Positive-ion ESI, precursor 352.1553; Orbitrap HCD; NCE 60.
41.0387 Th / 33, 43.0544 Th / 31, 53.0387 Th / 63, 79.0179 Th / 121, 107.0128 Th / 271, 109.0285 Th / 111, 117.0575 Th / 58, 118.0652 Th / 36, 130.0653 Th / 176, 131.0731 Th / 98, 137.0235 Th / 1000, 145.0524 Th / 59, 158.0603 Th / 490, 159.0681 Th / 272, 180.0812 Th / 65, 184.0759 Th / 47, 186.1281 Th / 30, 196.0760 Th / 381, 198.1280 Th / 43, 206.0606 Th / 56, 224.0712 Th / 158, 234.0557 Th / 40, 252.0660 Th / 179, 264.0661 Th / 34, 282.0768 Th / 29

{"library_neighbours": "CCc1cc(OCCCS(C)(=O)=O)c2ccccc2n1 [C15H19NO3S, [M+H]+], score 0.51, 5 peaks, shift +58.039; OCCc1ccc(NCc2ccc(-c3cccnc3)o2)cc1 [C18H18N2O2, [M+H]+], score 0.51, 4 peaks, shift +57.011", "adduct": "[M+H]+", "neutral_mass": "351.1471", "formula": "C21H21NO4", "fragments": "196.0760 C13H10NO+, 158.0603 C10H8NO+, 137.0235 C7H5O3+", "smiles": "CCCCCN1C(=O)C2(COc3cc4c(cc32)OCO4)c2ccccc21"}
